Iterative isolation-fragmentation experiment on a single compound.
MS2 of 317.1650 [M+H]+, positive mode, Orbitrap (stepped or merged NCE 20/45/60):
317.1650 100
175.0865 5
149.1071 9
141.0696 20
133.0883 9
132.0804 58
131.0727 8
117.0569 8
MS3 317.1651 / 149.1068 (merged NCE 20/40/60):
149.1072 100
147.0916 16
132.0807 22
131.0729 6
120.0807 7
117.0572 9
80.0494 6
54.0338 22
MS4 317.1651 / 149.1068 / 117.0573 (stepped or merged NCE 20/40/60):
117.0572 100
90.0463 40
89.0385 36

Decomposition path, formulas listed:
C21H21N2O+, minus C12H8O gives C9H13N2+, minus CH6N gives C8H7N+
{"formula": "C21H20N2O", "smiles": "O=C(Cc1cccc2ccccc12)NCc1ccc(C2CC2)nc1"}
